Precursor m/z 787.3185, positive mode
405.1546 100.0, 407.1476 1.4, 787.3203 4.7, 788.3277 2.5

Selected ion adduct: [2M+Na]+
Formula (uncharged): C20H22N4O4
MS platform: Bruker timsTOF Pro 2
CE: 20 eV
Collision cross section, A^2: 280.0
